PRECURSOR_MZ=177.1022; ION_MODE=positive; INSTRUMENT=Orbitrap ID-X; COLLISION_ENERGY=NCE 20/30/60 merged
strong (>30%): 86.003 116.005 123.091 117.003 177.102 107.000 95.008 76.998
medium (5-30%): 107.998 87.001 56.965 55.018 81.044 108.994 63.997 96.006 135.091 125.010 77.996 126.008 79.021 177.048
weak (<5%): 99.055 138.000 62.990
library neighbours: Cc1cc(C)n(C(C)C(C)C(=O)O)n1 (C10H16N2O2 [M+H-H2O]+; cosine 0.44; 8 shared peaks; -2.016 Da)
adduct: [M+H-H2O]+
formula: C10H14N2O2
smiles: c12cnn(CCC(=O)O)c1CCCC2
